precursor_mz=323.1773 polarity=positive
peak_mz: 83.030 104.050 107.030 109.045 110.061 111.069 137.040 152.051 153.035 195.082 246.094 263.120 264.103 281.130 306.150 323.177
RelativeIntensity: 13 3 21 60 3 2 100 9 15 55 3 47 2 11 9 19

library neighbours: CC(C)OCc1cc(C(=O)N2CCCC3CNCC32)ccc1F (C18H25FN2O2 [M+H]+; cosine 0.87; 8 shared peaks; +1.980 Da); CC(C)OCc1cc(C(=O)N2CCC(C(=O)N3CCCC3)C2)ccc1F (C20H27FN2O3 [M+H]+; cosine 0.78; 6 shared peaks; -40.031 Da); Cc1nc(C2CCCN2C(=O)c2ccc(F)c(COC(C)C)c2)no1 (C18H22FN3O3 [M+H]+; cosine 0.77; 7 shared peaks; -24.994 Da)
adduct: [M+H]+
formula: C17H23FN2O3
fragments: 263.120 C14H16FN2O2+; 195.082 C11H12FO2+; 137.040 C8H6FO+; 109.045 C7H6F+; 107.030 C7H4F+
groups: amide, lactam, benzene ring, aryl fluoride
smiles: Fc1ccc(C(=O)NC2CCC(=O)NC2C)cc1COC(C)C
instrument: Bruker timsTOF Pro 2
collision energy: 20/40/60 eV combined
ccs: 186.6
